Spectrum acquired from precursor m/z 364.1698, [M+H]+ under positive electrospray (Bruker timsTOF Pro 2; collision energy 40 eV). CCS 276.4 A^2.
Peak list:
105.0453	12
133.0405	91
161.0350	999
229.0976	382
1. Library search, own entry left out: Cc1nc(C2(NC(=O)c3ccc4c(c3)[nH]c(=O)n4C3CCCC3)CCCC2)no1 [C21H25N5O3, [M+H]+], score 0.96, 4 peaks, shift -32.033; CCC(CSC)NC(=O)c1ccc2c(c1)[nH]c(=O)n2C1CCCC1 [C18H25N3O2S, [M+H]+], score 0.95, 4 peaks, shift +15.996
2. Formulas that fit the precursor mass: C18H25N3O3S (+2.4 ppm), C13H25F4N3O2S (+6.0 ppm), C18H22FN3O4 (+8.5 ppm); 64 CHNOPSFCl formulas within 10 ppm
3. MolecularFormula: C18H25N3O3S
4. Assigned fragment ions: 229.0976 C13H13N2O2+, 161.0350 C8H5N2O2+, 133.0405 C7H5N2O+
5. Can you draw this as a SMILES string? CSC(CO)C(C)NC(=O)c1ccc2c(c1)[nH]c(=O)n2C1CCCC1
